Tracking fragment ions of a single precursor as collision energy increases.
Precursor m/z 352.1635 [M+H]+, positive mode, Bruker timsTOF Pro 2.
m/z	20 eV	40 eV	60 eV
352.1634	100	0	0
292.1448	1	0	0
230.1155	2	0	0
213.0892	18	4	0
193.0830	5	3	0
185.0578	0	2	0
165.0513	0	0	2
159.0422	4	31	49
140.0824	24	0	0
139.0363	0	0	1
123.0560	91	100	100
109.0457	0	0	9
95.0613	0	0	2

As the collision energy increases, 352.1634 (C18H21F3N3O+) gives way to 123.0560 (C6H7N2O+) as the dominant ion.
- Major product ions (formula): 213.0892 C12H12F3+, 159.0422 C8H6F3+, 140.0824 C6H10N3O+, 123.0560 C6H7N2O+
- Assigned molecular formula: C18H20F3N3O
- Annotated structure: Cc1[nH]nc(C(=O)NC2CCCC2c2ccc(C(F)(F)F)cc2)c1C
